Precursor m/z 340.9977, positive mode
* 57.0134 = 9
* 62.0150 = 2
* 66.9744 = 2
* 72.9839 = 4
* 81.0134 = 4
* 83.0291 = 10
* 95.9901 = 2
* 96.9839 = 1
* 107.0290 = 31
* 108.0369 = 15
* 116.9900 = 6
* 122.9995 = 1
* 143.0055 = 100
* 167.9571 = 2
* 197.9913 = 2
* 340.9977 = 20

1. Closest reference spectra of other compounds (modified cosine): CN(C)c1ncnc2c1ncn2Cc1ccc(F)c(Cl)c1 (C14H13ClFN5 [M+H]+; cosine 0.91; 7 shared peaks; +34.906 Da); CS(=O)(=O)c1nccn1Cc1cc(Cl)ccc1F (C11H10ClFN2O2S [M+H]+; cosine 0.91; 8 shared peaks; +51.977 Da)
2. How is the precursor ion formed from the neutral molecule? [M+H]+
3. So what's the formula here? C14H10ClFN2OS2
4. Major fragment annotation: 143.0055 C7H5ClF+, 108.0369 C7H5F+, 107.0290 C7H4F+
5. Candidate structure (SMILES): Cn1c(SCc2c(F)cccc2Cl)nc2ccsc2c1=O
6. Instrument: Orbitrap ID-X, MSn scans merged into one pseudo-MS2
7. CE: merged NCE 20/30/40/60
